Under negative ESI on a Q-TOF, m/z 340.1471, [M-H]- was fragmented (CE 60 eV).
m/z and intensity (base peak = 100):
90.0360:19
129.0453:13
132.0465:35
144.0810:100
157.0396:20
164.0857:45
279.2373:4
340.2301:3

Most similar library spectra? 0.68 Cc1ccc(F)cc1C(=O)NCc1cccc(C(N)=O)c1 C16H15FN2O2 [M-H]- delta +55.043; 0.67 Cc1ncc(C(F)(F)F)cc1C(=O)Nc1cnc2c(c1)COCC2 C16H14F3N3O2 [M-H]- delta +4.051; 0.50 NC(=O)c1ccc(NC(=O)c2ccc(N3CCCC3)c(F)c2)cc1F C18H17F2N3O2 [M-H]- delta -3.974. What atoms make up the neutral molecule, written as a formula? C19H20FN3O2. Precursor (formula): C19H19FN3O2-. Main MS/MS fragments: 157.0396 C9H5N2O-, 144.0810 C10H10N-, 129.0453 C8H5N2-. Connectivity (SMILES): NC(=O)Cc1ccc(NC(=O)c2ccc(N3CCCC3)c(F)c2)cc1.
